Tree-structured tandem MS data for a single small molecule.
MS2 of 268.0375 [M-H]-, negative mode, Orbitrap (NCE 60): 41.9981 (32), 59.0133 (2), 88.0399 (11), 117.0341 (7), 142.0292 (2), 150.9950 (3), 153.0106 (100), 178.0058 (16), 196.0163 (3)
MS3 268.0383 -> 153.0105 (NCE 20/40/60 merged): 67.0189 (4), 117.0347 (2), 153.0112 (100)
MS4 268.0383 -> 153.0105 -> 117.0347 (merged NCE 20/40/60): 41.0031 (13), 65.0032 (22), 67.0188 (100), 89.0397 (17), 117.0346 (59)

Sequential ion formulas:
C12H11ClNO4- -(C4H5NO3)-> C8H6ClO- -(ClH)-> C8H5O-
Which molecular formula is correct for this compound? C12H12ClNO4
What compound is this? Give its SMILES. O=C(O)CCNC(=O)C1Cc2cc(Cl)ccc2O1
